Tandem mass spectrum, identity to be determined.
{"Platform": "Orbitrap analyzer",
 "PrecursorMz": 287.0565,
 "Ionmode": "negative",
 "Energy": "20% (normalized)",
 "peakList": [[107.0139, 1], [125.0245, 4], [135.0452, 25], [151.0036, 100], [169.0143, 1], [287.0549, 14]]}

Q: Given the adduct [M-H]-, what is the neutral mass? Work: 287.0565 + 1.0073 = 288.0638 Da.
Formula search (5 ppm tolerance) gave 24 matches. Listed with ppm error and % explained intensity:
C15H12O6 +1.3 ppm, 100%
C13H14F2O3S +2.1 ppm, 100%
C12H13FO7 -2.6 ppm, 100%
C10H13ClN4O4 +4.3 ppm, 100%
Parsimony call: C15H12O6 (+1.3 ppm, RDBE 10) beats C12H13FO7, which covers the fragments equally but needs more heteroatom kinds.
Candidate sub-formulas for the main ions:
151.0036 C7H3O4-, loss of C8H8O2
135.0452 C8H7O2-, loss of C7H4O4
125.0245 C6H5O3-, loss of C9H6O3
Fragments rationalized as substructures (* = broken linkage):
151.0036 *Oc1cc(O)cc(O)c1C(*)=O
135.0452 *CC(*)c1ccc(O)c(O)c1
125.0245 *Oc1cc(O)cc(O)c1*
Taken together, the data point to Eriodictyol (C15H12O6; O=C1CC(c2ccc(O)c(O)c2)Oc2cc(O)cc(O)c21).
Biosynthetic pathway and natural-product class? Shikimates and Phenylpropanoids / Flavonoids
Literature-reported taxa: Vicia faba, Arachis hypogaea, Xerochrysum bracteatum and 79 more
